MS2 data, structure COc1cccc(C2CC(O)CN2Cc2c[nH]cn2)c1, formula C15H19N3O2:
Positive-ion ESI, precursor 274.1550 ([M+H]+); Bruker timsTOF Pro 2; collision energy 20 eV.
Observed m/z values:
s 30-100% at m/z 159.0807; 176.1072; 194.1180; 274.1553.
m 5-30% at m/z 81.0452; 140.0822; 175.0993; 256.1448.
w 0-5% at m/z 144.0571; 215.1179; 227.1182; 239.1175.
